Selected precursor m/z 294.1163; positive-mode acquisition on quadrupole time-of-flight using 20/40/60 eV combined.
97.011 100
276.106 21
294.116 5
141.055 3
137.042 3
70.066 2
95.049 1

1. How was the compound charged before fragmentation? [M+H]+
2. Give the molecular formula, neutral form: C15H19NO3S
3. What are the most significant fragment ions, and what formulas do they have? 276.106 C15H18NO2S+, 141.055 C7H9O3+, 97.011 C5H5S+
4. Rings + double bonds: 7
5. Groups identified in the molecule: carboxylic acid; amide; thiophene
6. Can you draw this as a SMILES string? C=CCN(Cc1cccs1)C(=O)C1CCC(C(=O)O)C1
